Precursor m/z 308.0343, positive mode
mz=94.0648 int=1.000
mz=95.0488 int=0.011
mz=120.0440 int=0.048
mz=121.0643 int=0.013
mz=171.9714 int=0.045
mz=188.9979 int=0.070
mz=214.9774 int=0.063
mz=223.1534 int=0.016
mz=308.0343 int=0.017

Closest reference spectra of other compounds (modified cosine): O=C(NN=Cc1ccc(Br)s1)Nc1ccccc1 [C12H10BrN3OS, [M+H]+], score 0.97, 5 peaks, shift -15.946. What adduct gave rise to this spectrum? [M+H]+. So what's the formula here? C14H11Cl2N3O. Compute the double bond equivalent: 10. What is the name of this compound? 2,3-dichlorobenzaldehyde N-phenylsemicarbazone. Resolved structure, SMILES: O=C(NN=Cc1cccc(Cl)c1Cl)Nc1ccccc1. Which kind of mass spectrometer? Orbitrap ID-X. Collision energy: 30% (normalized).
